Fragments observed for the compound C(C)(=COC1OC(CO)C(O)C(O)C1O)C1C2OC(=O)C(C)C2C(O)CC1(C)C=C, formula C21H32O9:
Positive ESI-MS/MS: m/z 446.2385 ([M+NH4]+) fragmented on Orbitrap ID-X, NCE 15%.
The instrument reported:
{85.065 8.6 [C5H9O+], 119.086 9.6 [C9H11+], 145.101 2.9 [C11H13+], 147.117 3.1 [C11H15+], 153.091 12.2 [C9H13O2+], 157.101 25.1 [C12H13+], 165.091 6.7 [C10H13O2+], 175.112 14.8 [C12H15O+], 175.149 5.3 [C13H19+], 183.102 6.5 [C10H15O3+], 185.133 16.9 [C14H17+], 191.107 22.1 [C12H15O2+], 199.097 3.6 [C10H15O4+], 203.143 55.3 [C14H19O+], 213.128 4.3 [C15H17O+], 221.154 25.5 [C14H21O2+], 231.138 88.7 [C15H19O2+], 249.149 100.0 [C15H21O3+], 267.159 30.0 [C15H23O4+], 446.238 2.8}
